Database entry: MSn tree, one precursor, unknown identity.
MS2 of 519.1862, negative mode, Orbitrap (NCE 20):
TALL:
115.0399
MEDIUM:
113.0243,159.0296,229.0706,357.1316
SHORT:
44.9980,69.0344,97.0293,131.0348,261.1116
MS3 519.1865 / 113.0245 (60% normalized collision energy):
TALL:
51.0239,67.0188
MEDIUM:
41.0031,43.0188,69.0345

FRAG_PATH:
C26H31O11-, minus C21H26O8 gives C5H5O3-
adduct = [M+HCOO]-
formula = C25H30O9
class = Prenol lipids / Terpene lactones
smiles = C=C1CC(OC(=O)C(=CCO)COC(=O)C(C)=CCO)C2C(=C)C(=O)OC2C2C(C)C(=O)CC12
reported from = Perityle vaseyi, Perityle emoryi
